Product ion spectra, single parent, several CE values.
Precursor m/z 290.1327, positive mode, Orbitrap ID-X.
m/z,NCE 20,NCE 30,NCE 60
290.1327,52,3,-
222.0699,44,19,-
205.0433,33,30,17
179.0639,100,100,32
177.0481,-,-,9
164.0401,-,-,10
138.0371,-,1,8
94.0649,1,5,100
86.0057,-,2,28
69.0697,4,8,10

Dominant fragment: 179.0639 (C9H11N2S+) at low energy, 94.0649 (C6H8N+) at high energy.
{"adduct": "[M+H]+", "formula": "C15H19N3OS", "smiles": "Cc1cc(C(=O)NC2(C)CCC2)c(C)n1-c1nccs1"}
